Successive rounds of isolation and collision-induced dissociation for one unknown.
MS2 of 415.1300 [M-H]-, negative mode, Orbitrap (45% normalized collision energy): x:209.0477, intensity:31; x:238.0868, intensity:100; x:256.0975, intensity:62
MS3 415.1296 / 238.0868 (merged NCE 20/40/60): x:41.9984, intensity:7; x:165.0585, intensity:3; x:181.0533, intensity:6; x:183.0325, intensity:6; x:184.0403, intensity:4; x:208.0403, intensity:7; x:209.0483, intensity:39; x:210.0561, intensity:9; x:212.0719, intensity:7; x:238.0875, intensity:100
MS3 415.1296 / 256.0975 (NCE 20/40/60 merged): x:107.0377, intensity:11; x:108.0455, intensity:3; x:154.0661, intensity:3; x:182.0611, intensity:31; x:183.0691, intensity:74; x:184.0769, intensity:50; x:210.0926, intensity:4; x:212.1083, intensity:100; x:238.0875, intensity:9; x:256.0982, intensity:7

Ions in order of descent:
C24H19N2O5-, minus C9H7NO3 gives C15H12NO2-
C24H19N2O5-, minus C9H5NO2 gives C15H14NO3-
{"formula": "C24H20N2O5", "name": "N-(1,3-BENZODIOXOL-5-YLMETHYL)-10-ETHYL-11-OXO-10,11-DIHYDRODIBENZO[B,F][1,4]OXAZEPINE-8-CARBOXAMIDE", "smiles": "c1cc(CNC(=O)c2ccc3c(c2)N(CC)C(=O)c2ccccc2O3)cc2c1OCO2"}
